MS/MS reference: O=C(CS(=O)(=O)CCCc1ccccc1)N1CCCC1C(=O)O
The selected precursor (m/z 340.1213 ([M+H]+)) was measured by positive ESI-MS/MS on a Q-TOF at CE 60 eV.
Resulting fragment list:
big peaks (over 30%): 70.0667 [C4H8N+] / 91.0553 [C7H7+]. mid-size peaks (5 to 30%): 77.0395 [C6H5+] / 112.0770 [C6H10NO+] / 115.0545 / 117.0709 [C9H9+] / 125.9868. small peaks (up to 5%): 111.0001 / 116.0720 [C5H10NO2+] / 183.0481 [C9H11O2S+].
CCS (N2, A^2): 172.7
